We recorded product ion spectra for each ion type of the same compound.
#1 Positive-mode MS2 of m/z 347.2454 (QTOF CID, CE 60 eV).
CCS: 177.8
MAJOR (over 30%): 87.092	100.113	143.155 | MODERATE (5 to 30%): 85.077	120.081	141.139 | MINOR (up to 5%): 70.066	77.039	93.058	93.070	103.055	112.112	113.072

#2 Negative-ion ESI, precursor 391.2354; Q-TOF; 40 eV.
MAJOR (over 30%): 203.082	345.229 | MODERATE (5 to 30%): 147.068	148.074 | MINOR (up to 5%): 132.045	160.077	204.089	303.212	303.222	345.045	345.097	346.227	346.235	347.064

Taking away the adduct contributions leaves 346.2381 from 347.2454 as [M+H]+, 346.2372 from 391.2354 as [M+HCOO]-.
FORMULA: C19H30N4O2
FRAGMENTS: from the [M+HCOO]- precursor, 345.229 C19H29N4O2-, 203.082 C11H11N2O2-, 160.077 C10H10NO-
SMILES: CC(=O)Nc1ccc(CCNC(=O)N2CCN(CC(C)C)CC2)cc1
